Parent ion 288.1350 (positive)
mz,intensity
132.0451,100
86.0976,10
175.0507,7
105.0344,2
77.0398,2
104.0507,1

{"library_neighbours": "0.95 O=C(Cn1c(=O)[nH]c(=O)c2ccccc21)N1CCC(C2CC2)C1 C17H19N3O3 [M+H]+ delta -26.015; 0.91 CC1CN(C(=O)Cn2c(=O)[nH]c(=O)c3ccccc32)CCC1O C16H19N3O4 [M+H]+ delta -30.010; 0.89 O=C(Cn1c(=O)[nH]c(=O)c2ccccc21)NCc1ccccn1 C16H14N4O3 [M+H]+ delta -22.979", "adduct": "[M+H]+", "candidate_formulas": "C12H18FN3O4 (-1.4 ppm), C15H17N3O3 (+2.5 ppm), C15H20ClF2N (+8.7 ppm); 27 CHNOPSFCl formulas within 10 ppm", "formula": "C15H17N3O3", "smiles": "C1(C)CCN(C(=O)Cn2c(=O)[nH]c(=O)c3ccccc32)C1", "instrument": "Bruker timsTOF Pro 2", "collision_energy": "40 eV", "ccs": "165.2"}
